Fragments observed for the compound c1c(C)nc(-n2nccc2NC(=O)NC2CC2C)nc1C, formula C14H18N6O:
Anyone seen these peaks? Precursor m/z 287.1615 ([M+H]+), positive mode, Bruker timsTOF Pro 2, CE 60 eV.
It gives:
mz <- c(80.050, 95.061, 96.069, 107.061, 123.080, 135.093, 136.089, 146.072)
intensity <- c(169, 691, 1000, 865, 932, 228, 186, 170)
